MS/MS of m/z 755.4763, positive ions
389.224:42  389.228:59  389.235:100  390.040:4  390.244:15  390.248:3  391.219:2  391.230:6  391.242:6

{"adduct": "[2M+Na]+", "formula": "C22H30N4O", "instrument": "Bruker timsTOF Pro 2", "collision_energy": "20 eV", "ccs": "288.5"}
